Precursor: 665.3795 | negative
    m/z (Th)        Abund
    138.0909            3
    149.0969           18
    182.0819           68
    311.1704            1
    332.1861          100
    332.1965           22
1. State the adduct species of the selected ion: [2M-H]-
2. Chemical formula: C19H27NO4
3. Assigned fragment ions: 332.1861 C19H26NO4-, 182.0819 C9H12NO3-, 149.0969 C10H13O-, 138.0909 C8H12NO-
4. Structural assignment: CC(C)(C)c1ccc(OCCC(=O)N2CCC(C(=O)O)CC2)cc1
5. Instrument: Bruker timsTOF Pro 2
6. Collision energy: 40 eV
7. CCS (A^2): 270.7
